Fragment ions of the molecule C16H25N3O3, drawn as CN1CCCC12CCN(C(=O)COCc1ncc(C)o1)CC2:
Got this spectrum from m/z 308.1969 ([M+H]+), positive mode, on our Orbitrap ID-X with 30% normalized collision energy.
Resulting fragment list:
96.044:100[C5H6NO+] 154.049:41[C7H8NO3+] 213.159:49[C11H21N2O2+]
